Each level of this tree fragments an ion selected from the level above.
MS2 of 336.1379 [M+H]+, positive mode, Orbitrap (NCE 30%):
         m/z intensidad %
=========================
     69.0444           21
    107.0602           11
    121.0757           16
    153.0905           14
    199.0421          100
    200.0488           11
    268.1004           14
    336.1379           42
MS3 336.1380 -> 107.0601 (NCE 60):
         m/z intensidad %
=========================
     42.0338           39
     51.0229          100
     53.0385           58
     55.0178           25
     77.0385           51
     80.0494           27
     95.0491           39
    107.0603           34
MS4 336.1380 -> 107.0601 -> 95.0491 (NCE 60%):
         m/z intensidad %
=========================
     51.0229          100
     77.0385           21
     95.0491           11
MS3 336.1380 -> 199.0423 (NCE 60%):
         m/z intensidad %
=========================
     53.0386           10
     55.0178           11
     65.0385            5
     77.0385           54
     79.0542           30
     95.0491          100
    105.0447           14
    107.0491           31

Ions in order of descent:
C16H22N3O3S+ -(C10H15NO3S)-> C6H7N2+
C16H22N3O3S+ -(C7H11N3)-> C9H11O3S+
Formula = C16H21N3O3S
Smiles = CCOc1ccc(S(=O)(=O)N2CCCC2c2ncc[nH]2)c(C)c1
